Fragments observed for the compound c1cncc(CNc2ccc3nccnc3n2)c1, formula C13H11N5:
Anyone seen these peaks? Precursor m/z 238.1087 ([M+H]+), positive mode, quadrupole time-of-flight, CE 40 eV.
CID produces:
221.0816 / 6 [C13H9N4+]; 159.0666 / 6 [C8H7N4+]; 130.0407 / 4 [C7H4N3+]; 92.0497 / 100 [C6H6N+]; 65.0389 / 11
